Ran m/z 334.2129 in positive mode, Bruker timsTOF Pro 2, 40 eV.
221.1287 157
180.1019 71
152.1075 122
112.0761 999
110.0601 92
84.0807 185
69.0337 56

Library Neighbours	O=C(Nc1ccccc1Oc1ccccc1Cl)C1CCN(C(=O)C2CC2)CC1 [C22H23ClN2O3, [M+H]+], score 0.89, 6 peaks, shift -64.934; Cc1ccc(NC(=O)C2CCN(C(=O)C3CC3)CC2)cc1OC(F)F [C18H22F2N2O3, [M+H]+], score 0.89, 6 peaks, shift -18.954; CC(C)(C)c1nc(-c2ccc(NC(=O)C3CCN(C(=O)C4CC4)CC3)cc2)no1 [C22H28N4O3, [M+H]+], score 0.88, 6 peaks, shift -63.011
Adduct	[M+H]+
Neutral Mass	333.2052
Formula	C18H27N3O3
Fragments	221.1287 C12H17N2O2+; 180.1019 C10H14NO2+; 152.1075 C9H14NO+; 112.0761 C6H10NO+; 110.0601 C6H8NO+; 84.0807 C5H10N+; 69.0337 C4H5O+
Diagnostic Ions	84.0807 = tetrahydropyridinium (piperidine type)
Smiles	CN(C)C(CNC(=O)C1CCN(C(=O)C2CC2)CC1)c1ccco1
